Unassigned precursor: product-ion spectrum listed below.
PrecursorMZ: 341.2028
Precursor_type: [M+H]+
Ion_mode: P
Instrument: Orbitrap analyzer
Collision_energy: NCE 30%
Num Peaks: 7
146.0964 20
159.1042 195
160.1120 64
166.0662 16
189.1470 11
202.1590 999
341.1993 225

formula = C21H25FN2O
groups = amide; aniline nitrogen; benzene ring; aryl fluoride
smiles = CCCN1CCCc2cc(CCNC(=O)c3ccccc3F)ccc21
